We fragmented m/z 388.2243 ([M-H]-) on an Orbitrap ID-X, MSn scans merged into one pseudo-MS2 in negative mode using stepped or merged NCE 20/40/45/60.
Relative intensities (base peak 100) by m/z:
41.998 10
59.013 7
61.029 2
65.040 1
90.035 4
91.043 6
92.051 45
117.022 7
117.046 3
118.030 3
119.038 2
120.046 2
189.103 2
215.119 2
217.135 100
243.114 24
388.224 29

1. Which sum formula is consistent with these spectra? C21H31N3O4
2. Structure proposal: C1CN(C(=O)Nc2ccc(C(=O)N3CCCCCC3)cc2)CCC1OCCO
